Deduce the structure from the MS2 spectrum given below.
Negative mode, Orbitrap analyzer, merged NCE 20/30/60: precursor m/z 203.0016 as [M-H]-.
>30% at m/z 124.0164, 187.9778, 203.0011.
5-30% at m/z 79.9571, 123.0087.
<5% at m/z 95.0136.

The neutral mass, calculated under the [M-H]- assumption, is 203.0016 + 1.0073 = 204.0089 Da.
5 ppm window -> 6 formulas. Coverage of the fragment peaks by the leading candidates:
C9H5N2O2P +0.1 ppm, 52%
C5H10F2O2S2 -0.7 ppm, 95%
C7H8O5S -1.8 ppm, 100%
C7H8O5S explains m/z 79.9571 as O3S-, a fragment for which C5H10F2O2S2 has no subformula.
Assigned: C7H8O5S; ppm error -1.8; rings + double bonds 4.
MS2 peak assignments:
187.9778 C6H4O5S-, loss of a methyl radical (CH3)
79.9571 O3S-, loss of C7H7O2; SO3 radical anion
Substructure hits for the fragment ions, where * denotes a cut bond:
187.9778 *Oc1cc(S(=O)(=O)O)ccc1O
79.9571 *S(=O)(=O)O
The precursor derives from 4-hydroxy-3-methoxybenzenesulfonic acid (C7H8O5S), SMILES COc1cc(S(=O)(=O)O)ccc1O.
Name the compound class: Methoxyphenols
